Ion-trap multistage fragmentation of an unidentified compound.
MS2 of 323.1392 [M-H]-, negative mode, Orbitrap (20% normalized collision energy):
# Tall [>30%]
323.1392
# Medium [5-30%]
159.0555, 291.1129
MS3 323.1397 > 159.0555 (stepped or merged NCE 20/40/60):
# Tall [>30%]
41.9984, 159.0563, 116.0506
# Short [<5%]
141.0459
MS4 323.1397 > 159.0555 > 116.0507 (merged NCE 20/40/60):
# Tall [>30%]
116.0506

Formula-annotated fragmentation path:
C19H19N2O3- -(C10H12O2)-> C9H7N2O- -(CHNO)-> C8H6N-
Formula	C19H20N2O3
Smiles	COc1cccc(C(CNC(=O)c2cc3ccccc3[nH]2)OC)c1
